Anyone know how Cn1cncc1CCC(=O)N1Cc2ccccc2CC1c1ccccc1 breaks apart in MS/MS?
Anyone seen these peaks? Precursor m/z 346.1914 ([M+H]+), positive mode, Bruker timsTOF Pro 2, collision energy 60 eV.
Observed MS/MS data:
68.0502/3|81.0455/3|83.0611/4|91.0547/18|95.0608/83|106.0657/5|109.0764/78|115.0545/100|137.0716/22|152.0626/2|165.0702/8|178.0782/70|191.0863/5|192.0926/3|193.1017/5|242.1295/4
Ion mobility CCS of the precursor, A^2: 184.2
